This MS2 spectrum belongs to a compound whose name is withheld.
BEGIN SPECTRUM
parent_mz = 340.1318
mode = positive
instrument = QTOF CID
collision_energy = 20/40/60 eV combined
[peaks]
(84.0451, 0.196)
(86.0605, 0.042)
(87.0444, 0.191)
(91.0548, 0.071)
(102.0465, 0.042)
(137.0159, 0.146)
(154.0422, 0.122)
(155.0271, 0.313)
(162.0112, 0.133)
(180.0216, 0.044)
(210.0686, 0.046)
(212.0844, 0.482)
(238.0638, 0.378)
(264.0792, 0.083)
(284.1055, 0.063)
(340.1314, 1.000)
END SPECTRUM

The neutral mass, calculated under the [M+H]+ assumption, is 340.1318 - 1.0073 = 339.1245 Da.
Taking C17H22ClNO4 from the 59 candidates at 10 ppm (+2.3 ppm error, RDBE 7).
Consistent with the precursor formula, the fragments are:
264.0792 C14H15ClNO2+, loss of C3H8O2
238.0638 C12H13ClNO2+, loss of C5H10O2
212.0844 C11H15ClNO+, loss of C6H8O3
162.0112 C9H5ClN+, loss of C8H18O4
155.0271 C8H8ClO+, loss of C9H15NO3
154.0422 C8H9ClN+, loss of C9H14O4
137.0159 C8H6Cl+, loss of C9H17NO4
87.0444 C4H7O2+, loss of C13H16ClNO2
84.0451 C4H6NO+, loss of C13H17ClO3
Bond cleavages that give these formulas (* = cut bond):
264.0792 *C(*)CC(=O)N1CC(c2ccccc2Cl)OCC1C
238.0638 *C(=O)N1CC(c2ccccc2Cl)OCC1C
212.0844 *N1CC(c2ccccc2Cl)OCC1C
137.0159 *CC(*)c1ccccc1Cl
Match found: C17H22ClNO4 / CC1COC(c2ccccc2Cl)CN1C(=O)CC1OCCCO1
Any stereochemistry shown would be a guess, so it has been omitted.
